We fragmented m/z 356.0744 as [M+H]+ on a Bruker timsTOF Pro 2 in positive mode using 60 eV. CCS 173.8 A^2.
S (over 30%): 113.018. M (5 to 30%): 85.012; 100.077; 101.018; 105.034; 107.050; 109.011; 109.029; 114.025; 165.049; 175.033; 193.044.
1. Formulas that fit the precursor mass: C14H17N3O4S2 (+3.0 ppm), C10H21F3NO3PS2 (+5.3 ppm), C15H13F3N3O2P (-7.4 ppm); 117 CHNOPSFCl formulas within 10 ppm
2. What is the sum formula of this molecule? C14H17N3O4S2
3. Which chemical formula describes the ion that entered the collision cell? C14H18N3O4S2+
4. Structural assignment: Cc1nnc(COc2ccccc2S(=O)(=O)N2CC(CO)C2)s1
5. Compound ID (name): (1-{2-[(5-methyl-1,3,4-thiadiazol-2-yl)methoxy]benzenesulfonyl}azetidin-3-yl)methanol
